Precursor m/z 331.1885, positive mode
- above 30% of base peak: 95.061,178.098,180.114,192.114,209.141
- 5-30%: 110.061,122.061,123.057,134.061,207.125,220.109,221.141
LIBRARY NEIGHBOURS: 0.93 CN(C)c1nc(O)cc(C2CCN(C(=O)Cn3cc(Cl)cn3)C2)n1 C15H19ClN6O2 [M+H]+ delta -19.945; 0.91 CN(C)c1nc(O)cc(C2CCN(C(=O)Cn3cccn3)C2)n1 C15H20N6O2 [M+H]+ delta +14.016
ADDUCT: [M+H]+
NEUTRAL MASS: 330.1804
FORMULA: C16H22N6O2
FRAGMENTS: 209.141 C10H17N4O+, 192.114 C10H14N3O+, 180.114 C9H14N3O+, 178.098 C9H12N3O+, 95.061 C5H7N2+
RDBE: 9
SMILES: Cc1ccn(CC(=O)N2CCC(c3cc(O)nc(N(C)C)n3)C2)n1
INSTRUMENT: Bruker timsTOF Pro 2
COLLISION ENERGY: 40 eV
CCS: 169.1
